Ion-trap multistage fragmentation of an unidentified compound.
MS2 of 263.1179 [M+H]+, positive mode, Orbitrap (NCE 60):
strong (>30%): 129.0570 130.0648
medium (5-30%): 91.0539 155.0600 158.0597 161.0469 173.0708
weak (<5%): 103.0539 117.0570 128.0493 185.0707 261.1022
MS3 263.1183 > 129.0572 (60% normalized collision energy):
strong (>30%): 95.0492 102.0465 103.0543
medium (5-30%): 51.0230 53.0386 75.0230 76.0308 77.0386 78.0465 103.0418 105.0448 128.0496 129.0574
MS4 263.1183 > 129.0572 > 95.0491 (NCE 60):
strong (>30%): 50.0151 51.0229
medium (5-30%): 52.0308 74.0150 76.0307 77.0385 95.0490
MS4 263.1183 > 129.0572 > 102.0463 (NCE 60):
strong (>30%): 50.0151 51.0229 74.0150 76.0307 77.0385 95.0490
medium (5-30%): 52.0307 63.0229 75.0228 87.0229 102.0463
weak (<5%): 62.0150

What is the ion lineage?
C17H15N2O+ -(C8H8NO)-> C9H7N+ -(CHN)-> C8H6+
{"formula": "C17H14N2O", "smiles": "O=C(NCc1ccccc1)c1ccc2ncccc2c1", "name": "N-benzylquinoline-6-carboxamide"}
